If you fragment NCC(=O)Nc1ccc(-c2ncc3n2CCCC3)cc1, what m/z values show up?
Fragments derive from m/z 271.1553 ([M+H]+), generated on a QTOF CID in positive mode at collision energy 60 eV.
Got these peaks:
# LARGE (> 30 %)
119.0612; 131.0613; 145.0769; 172.0875; 184.0875; 185.0990; 226.1350
